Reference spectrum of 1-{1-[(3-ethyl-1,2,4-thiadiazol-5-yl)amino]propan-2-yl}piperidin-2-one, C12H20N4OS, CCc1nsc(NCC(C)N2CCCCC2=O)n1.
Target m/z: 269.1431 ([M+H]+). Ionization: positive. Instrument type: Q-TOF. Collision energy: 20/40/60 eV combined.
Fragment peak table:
strong (>30%): 140.108 251.133
medium (5-30%): 82.065 112.113 164.119 269.143
weak (<5%): 70.066 96.081 253.129
CCS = 160.9
